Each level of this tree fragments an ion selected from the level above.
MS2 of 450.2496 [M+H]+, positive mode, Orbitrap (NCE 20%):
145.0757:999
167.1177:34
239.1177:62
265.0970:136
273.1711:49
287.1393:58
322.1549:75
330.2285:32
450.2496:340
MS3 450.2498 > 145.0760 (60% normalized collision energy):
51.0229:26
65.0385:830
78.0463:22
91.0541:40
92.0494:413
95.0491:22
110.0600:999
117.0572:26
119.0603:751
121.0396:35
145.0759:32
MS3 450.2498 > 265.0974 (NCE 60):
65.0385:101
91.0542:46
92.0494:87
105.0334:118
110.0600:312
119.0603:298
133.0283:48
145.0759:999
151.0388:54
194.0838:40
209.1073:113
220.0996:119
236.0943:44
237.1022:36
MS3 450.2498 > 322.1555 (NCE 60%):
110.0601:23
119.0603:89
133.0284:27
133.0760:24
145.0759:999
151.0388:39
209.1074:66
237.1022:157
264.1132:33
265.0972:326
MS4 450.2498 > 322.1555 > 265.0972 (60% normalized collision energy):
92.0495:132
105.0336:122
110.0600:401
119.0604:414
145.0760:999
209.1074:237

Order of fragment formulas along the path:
C25H32N5O3+ -(C16H23N3O3)-> C9H9N2+
C25H32N5O3+ -(C9H19N3O)-> C16H13N2O2+
C25H32N5O3+ -(C6H12N2O)-> C19H20N3O2+ -(C3H7N)-> C16H13N2O2+
Neutral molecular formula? C25H31N5O3. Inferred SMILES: Cc1ccc2nc(COc3ccccc3C(=O)NCCCN3CCCC(C(N)=O)C3)cn2c1.
